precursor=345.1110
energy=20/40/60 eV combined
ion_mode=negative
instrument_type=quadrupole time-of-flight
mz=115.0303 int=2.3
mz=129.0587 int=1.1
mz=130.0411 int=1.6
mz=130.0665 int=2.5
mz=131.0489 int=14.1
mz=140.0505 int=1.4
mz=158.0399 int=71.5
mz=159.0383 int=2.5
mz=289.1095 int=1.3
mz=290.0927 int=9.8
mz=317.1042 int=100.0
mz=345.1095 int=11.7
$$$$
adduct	[M-H]-
candidate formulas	C18H14N6O2 (+1.3 ppm), C16H27O2PS2 (-2.1 ppm), C16H24FO3PS (+4.3 ppm); 88 CHNOPSFCl formulas within 10 ppm
formula	C18H14N6O2
smiles	Cc1nc(-c2ccco2)ccc1C(=O)Nc1ccc(-n2cnnn2)cc1
name	6-(furan-2-yl)-2-methyl-N-[4-(1H-1,2,3,4-tetrazol-1-yl)phenyl]pyridine-3-carboxamide
